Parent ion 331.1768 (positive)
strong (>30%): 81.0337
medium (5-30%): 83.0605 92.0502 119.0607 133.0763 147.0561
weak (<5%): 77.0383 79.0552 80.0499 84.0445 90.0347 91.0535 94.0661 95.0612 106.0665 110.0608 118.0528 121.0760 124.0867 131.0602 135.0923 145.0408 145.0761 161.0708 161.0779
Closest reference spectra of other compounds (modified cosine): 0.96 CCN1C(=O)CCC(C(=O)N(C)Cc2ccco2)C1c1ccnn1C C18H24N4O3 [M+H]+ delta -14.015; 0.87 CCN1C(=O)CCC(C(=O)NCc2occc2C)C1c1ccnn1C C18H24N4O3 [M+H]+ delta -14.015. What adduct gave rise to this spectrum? [M+H]+. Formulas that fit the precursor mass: C17H22N4O3 (+1.0 ppm), C11H28Cl2N6O (-1.9 ppm), C16H26O7 (+5.1 ppm), C11H24F2N4O5 (-5.9 ppm), C12H20F2N8O (-10.0 ppm); 41 CHNOPSFCl formulas within 10 ppm. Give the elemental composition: C17H22N4O3. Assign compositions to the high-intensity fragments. 147.0561 C8H7N2O+; 83.0605 C4H7N2+; 81.0337 C5H5O+. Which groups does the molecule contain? amide, lactam, furan, pyrazole. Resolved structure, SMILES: CN(Cc1ccco1)C(=O)C1CCC(=O)N(C)C1c1ccnn1C. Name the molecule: (2S,3S)-N-[(furan-2-yl)methyl]-N,1-dimethyl-2-(1-methyl-1H-pyrazol-5-yl)-6-oxopiperidine-3-carboxamide. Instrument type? Bruker timsTOF Pro 2. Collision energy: 60 eV. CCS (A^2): 175.8.
